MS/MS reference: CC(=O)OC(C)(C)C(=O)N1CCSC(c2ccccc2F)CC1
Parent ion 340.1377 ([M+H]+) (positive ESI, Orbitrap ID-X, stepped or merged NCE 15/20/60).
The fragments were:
Mid: m/z 43.0178 130.0684 59.0491 129.0545 90.0371
High: m/z 280.1169 158.0634 212.0904 88.0214 135.0603 101.0417 69.0333
